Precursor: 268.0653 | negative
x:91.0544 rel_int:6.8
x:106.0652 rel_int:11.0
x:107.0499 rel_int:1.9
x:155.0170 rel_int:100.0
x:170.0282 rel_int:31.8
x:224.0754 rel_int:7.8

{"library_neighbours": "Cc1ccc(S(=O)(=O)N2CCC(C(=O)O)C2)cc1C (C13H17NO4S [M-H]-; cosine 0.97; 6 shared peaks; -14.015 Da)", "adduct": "[M-H]-", "neutral_mass": "269.0722", "formula": "C12H15NO4S", "fragments": "224.0754 C11H14NO2S-; 170.0282 C7H8NO2S-; 155.0170 C7H7O2S-; 91.0544 C7H7-", "rdbe": "6", "smiles": "Cc1cccc(S(=O)(=O)N2CCC(C(=O)O)C2)c1", "name": "1-(3-methylbenzenesulfonyl)pyrrolidine-3-carboxylic acid", "instrument": "Bruker timsTOF Pro 2", "collision_energy": "40 eV", "ccs": "218.8"}
